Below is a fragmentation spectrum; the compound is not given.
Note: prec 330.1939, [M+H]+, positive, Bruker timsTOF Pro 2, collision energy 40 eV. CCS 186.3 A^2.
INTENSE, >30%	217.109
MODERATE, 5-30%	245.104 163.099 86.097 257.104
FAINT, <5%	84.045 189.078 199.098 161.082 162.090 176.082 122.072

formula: C17H23N5O2
smiles: C1(=O)CC(C(=O)Nc2cnc3c(c2)c(C)nn3C)CN1CC(C)C
